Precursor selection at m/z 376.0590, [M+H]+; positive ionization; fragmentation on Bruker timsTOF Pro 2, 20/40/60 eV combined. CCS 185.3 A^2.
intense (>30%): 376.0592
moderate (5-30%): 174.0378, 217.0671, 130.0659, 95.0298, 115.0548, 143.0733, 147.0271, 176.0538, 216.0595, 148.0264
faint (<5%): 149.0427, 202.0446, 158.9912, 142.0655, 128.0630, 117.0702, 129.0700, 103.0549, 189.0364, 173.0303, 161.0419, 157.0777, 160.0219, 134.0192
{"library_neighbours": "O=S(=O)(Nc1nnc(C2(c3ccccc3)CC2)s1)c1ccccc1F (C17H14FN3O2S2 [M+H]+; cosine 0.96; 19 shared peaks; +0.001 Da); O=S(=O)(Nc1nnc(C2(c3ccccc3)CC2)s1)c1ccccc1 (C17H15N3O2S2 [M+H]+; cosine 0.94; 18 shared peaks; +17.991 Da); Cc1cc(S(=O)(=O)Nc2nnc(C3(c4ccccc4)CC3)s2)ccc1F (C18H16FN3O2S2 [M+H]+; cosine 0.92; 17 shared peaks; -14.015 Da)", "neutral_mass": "375.0511", "formula": "C17H14FN3O2S2", "fragments": "216.0595 C11H10N3S+, 95.0298 C6H4F+", "groups": "sulfonamide; benzene ring; aryl fluoride", "smiles": "O=S(=O)(Nc1nnc(C2(c3ccccc3)CC2)s1)c1ccc(F)cc1"}
